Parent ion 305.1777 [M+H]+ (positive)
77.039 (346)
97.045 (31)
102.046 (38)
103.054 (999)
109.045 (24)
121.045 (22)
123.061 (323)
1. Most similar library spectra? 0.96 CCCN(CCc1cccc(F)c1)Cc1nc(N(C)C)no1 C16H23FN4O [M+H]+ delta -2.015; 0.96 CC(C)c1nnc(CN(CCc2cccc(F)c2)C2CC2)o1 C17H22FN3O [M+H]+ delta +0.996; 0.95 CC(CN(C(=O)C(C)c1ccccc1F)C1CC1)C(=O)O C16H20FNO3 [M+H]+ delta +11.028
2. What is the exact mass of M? 304.1699
3. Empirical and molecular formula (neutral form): C16H21FN4O
4. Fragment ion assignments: 123.061 C8H8F+; 103.054 C8H7+; 97.045 C6H6F+; 77.039 C6H5+
5. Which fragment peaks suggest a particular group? 109.045 = fluorobenzyl, 77.039 = phenyl
6. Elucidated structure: CN(C)c1noc(CN(CCc2cccc(F)c2)C2CC2)n1
7. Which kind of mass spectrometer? Bruker timsTOF Pro 2
8. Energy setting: 60 eV
9. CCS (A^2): 167.4
